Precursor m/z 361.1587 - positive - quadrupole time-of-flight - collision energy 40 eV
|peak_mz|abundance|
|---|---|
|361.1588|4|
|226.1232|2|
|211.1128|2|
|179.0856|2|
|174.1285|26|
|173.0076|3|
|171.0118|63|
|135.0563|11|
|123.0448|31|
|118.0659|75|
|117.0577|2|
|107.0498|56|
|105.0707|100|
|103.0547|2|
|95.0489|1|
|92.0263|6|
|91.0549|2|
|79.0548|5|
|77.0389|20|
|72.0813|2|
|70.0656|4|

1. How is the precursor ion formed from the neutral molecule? [M+H]+
2. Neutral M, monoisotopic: 360.1508
3. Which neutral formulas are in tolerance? C14H27F2O6P (+0.3 ppm), C19H24N2O3S (+1.8 ppm), C14H25ClN6OS (+4.2 ppm), C13H26F2N2O5S (-4.5 ppm), C12H18F6N6 (+4.7 ppm); 86 CHNOPSFCl formulas within 10 ppm
4. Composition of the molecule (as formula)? C19H24N2O3S
5. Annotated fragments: 171.0118 C7H7O3S+; 118.0659 C8H8N+; 105.0707 C8H9+
6. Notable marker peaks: 91.0549 = benzyl/tropylium; 77.0389 = phenyl; 70.0656 = pyrrolinium (proline/pyrrolidine immonium)
7. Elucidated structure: COc1ccc(S(=O)(=O)NCc2ccccc2CN2CCCC2)cc1
